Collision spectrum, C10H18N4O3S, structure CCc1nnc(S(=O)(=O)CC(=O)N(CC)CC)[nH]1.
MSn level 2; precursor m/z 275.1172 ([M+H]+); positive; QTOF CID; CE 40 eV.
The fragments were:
74.0974 21 [C4H12N+] / 86.0608 3 [C4H8NO+] / 97.0400 5 / 98.0717 18 [C4H8N3+] / 124.0616 3 / 160.0183 100 [C4H6N3O2S+] / 178.0290 6 / 202.0297 15 [C6H8N3O3S+]
